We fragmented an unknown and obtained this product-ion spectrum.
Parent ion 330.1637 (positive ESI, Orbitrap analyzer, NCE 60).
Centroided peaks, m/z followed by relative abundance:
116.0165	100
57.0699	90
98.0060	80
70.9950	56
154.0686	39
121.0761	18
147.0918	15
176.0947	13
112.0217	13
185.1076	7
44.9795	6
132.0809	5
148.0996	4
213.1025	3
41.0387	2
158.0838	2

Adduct [M+H]+ -> M = 330.1637 - 1.0073 = 329.1564 Da
Within 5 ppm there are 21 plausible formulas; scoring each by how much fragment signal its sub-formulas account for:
C18H23N3OS +0.7 ppm, 100%
C8H21F2N9OS +1.9 ppm, 96%
C15H24FN3O2S -2.7 ppm, 98%
C16H28NO2PS -4.3 ppm, 86%
Going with C18H23N3OS here - most fragments fit it, +0.7 ppm off, RDBE 9.
Working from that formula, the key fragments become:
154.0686 C8H12NS+, loss of C10H12N2O
147.0918 C9H11N2+, loss of C9H13NOS
121.0761 C7H9N2+, loss of C11H15NOS
98.0060 C4H4NS+, loss of C14H20N2O
57.0699 C4H9+, loss of C14H15N3OS; butyl cation
Pieces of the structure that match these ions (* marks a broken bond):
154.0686 *Cc1csc(C(C)(C)C)n1
98.0060 *Cc1csc(*)n1
57.0699 *C(C)(C)C
Structure: CC(C)(C)c1nc(CNc2ccc3c(c2)CCCC(=O)N3)cs1 (C18H23N3OS).
